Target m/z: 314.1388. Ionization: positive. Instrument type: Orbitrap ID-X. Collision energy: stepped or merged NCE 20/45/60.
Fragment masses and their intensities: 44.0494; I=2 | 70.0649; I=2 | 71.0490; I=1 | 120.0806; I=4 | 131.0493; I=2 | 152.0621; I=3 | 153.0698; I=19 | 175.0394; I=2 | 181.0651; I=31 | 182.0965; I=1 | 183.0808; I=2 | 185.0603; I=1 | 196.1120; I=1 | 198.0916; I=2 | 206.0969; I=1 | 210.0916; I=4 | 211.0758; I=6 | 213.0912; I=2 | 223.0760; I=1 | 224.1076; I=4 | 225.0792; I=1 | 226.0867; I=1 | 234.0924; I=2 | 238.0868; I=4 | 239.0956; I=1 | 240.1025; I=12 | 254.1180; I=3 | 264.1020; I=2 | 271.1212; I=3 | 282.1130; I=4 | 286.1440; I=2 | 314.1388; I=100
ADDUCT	[M+H-H2O]+
PRECURSOR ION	C18H20NO4+
FORMULA	C18H21NO5
RDBE	9
CLASS	Alkaloids and derivatives > Amaryllidaceae alkaloids > Tazettine-type amaryllidaceae alkaloids
SMILES	COC1C=CC23c4cc5c(cc4COC2(O)CN(C)C3C1)OCO5
NAME	Tazettine
